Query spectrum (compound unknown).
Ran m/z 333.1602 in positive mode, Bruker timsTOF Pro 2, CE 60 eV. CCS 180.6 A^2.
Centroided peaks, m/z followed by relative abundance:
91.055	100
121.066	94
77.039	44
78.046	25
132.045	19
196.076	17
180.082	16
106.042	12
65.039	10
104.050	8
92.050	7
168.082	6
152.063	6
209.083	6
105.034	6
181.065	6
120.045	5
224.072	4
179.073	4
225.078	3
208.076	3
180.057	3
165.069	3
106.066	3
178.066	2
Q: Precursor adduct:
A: [M+H]+
Q: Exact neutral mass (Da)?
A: 332.1525
Q: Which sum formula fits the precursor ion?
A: C21H21N2O2+
Q: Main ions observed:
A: 196.076 C13H10NO+, 180.082 C13H10N+, 132.045 C8H6NO+, 121.066 C8H9O+, 106.042 C7H6O+, 91.055 C7H7+, 78.046 C6H6+, 77.039 C6H5+
Q: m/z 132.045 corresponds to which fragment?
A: C8H6NO+
Q: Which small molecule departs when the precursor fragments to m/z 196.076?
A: C8H11NO
Q: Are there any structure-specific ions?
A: 91.055 = benzyl/tropylium, 77.039 = phenyl
Q: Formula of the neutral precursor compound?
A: C21H20N2O2
Q: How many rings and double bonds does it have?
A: 13
Q: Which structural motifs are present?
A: amide; methoxy; aniline nitrogen; benzene ring
Q: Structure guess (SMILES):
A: COc1cccc(CNc2ccccc2C(=O)Nc2ccccc2)c1
